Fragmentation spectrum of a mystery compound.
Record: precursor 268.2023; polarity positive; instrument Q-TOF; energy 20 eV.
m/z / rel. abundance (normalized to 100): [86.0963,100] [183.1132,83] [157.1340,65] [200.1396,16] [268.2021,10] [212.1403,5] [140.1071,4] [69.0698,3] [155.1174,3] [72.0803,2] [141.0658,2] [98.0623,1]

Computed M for [M+H]+: 268.2023 - 1.0073 = 267.1950
10 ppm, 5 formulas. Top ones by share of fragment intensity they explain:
C7H25N9S -1.3 ppm, 74%
C14H25N3O2 +1.3 ppm, 100%
C9H26ClN7 +4.5 ppm, 67%
C7H22FN9O +7.1 ppm, 44%
m/z 141.0658 fits C6H9N2O2+ from C14H25N3O2 but has no sub-formula in C7H25N9S.
The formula C14H25N3O2 best accounts for the observed fragments, at +1.3 ppm and RDBE 4.
Given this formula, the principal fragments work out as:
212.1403 C10H18N3O2+, loss of C4H8
200.1396 C9H18N3O2+, loss of C5H8
183.1132 C9H15N2O2+, loss of C5H11N
157.1340 C8H17N2O+, loss of C6H9NO
140.1071 C8H14NO+, loss of C6H12N2O
86.0963 C5H12N+, loss of C9H14N2O2
69.0698 C5H9+, loss of C9H17N3O2
Our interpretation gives 3-(2,2-dimethylcyclopropyl)-1-[(5-oxo-1-propylpyrrolidin-3-yl)methyl]urea (C14H25N3O2): CCCN1CC(CNC(=O)NC2CC2(C)C)CC1=O
